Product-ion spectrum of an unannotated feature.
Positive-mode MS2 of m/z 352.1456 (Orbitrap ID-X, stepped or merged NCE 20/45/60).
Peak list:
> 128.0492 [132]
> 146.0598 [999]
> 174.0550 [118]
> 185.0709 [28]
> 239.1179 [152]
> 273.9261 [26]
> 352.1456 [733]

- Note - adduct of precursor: [M+H]+
- Calc. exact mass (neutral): 351.1383
- Main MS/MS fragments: 239.1179 C15H15N2O+; 146.0598 C9H8NO+; 128.0492 C9H6N+
- Which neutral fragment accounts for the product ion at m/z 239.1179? C5H4FNO
- What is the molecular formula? C20H18FN3O2
- RDBE: 13
- Top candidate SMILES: C1CN(C(=O)c2ccc3ccccc3n2)CC1COc1ccc(F)cn1
